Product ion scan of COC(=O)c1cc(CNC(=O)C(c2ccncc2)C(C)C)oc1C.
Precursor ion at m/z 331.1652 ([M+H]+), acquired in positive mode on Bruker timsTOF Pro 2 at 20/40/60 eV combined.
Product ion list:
minor, ≤ 5 % | 65.0391,138.0559,179.1187,271.1442
intermediate, 5–30 % | 92.0500,93.0341,93.0579,94.0652,118.0661,119.0718,134.0974,136.1130,162.0920
dominant, > 30 % | 120.0452,120.0817,121.0293,153.0555,299.1394,331.1660
CCS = 176.8
